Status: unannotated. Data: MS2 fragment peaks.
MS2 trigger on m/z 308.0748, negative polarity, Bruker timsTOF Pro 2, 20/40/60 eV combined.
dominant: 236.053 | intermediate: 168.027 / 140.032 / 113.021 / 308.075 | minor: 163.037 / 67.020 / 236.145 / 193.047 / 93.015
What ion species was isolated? [M-H]-
MolecularFormula: C15H13F2NO4
Suggested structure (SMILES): O=C(O)CCN(Cc1ccc(F)c(F)c1)C(=O)c1ccoc1
